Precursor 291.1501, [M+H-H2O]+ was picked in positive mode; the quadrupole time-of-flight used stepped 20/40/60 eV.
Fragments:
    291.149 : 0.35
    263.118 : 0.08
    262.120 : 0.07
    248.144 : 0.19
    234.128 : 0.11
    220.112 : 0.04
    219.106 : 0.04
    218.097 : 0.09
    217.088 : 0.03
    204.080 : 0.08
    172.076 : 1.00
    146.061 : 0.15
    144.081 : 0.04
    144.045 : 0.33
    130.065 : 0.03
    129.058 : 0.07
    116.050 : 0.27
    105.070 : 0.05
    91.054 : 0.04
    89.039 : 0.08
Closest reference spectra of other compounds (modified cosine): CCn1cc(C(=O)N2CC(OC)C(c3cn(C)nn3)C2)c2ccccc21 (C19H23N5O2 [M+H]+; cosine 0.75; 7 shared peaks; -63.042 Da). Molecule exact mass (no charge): 308.1525. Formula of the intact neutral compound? C19H20N2O2. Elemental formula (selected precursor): C19H19N2O+. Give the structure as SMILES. CCn1cc(C(=O)NCc2cccc(CO)c2)c2ccccc21.
